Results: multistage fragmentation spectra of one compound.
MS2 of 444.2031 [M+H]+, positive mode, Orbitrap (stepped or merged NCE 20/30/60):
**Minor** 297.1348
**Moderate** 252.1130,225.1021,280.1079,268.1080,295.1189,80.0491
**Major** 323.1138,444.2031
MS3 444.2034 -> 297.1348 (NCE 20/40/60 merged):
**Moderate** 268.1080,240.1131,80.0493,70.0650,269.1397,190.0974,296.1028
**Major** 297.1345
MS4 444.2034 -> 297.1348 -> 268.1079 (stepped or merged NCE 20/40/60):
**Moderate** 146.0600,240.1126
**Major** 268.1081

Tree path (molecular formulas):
C25H26N5O3+ -(C9H9NO)-> C16H17N4O2+ -(CH3N)-> C15H14N3O2+
Question: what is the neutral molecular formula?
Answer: C25H25N5O3
Question: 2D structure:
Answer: COc1ccc(-c2cc3nc4c(c(=O)n3[nH]2)CCN(C(=O)Nc2ccc(C)cc2C)C4)cc1
